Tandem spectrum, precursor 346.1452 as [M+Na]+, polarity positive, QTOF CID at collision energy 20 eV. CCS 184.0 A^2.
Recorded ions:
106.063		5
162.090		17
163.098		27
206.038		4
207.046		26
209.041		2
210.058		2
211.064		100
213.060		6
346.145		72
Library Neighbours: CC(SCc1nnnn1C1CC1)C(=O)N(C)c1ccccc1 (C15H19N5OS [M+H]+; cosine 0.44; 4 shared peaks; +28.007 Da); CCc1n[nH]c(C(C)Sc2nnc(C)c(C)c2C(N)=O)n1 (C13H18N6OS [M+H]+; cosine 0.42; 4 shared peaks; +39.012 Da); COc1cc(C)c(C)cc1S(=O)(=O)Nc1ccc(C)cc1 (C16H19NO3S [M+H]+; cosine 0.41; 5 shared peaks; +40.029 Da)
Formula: C17H25NO3S
Fragments: 211.064 C8H14NNaO2S+, 207.046 C9H12NaO2S+, 163.098 C8H14NNaO+, 162.090 C8H13NNaO+, 106.063 C5H9NNa+
Smiles: COc1ccc(C)cc1CS(=O)C(C)C(=O)NC1CCCC1
Name: N-cyclopentyl-2-[(2-methoxy-5-methylphenyl)methanesulfinyl]propanamide
